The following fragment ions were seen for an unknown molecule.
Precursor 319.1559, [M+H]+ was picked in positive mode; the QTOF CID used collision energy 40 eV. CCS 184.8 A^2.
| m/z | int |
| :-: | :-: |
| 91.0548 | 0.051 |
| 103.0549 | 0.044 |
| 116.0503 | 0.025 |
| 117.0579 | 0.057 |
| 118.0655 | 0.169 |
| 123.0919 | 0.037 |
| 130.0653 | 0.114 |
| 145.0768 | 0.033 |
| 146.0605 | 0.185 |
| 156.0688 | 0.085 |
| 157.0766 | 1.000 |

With [M+H]+ as the ion type, we get M = 319.1559 - 1.0073 = 318.1486.
The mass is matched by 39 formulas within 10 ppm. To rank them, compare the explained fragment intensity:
C19H18N4O +1.8 ppm, 100%
C16H19FN4O2 -1.8 ppm, 100%
C9H16F2N10O +3.0 ppm, 100%
C17H23N2O2P -3.4 ppm, 100%
C18H23ClN2O -4.0 ppm, 100%
Tie-break: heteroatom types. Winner C19H18N4O (+1.8 ppm, RDBE 13); runner-up C16H19FN4O2 needs more element kinds.
Diagnostic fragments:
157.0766 C10H9N2+, loss of C9H10N2O
156.0688 C10H8N2+, loss of C9H11N2O
146.0605 C9H8NO+, loss of C10H11N3
145.0768 C9H9N2+, loss of C10H10N2O
130.0653 C9H8N+, loss of C10H11N3O
118.0655 C8H8N+, loss of C11H11N3O
117.0579 C8H7N+, loss of C11H12N3O
103.0549 C8H7+, loss of C11H12N4O
91.0548 C7H7+, loss of C12H12N4O
Fragmentation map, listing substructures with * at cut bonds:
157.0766 *Cc1nccn1-c1ccccc1
156.0688 *Cc1nccn1-c1ccccc1
146.0605 *C(=O)C1CC1c1cccnc1
145.0768 *c1nccn1-c1ccccc1
In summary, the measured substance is O=C(NCc1nccn1-c1ccccc1)C1CC1c1cccnc1, of composition C19H18N4O.
